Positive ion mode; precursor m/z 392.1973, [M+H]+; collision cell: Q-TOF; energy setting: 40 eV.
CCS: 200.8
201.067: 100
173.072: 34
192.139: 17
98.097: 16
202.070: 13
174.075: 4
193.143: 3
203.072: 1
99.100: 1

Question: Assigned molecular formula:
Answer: C23H25N3O3
Question: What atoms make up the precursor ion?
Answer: C23H26N3O3+
Question: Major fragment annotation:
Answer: 201.067 C11H9N2O2+; 192.139 C12H18NO+; 173.072 C10H9N2O+; 98.097 C6H12N+
Question: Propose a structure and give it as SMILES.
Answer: O=C(CCc1nc2ccccc2c(=O)[nH]1)N1CCC(COc2ccccc2)CC1
Question: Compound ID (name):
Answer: 2-{3-oxo-3-[4-(phenoxymethyl)piperidin-1-yl]propyl}-3,4-dihydroquinazolin-4-one
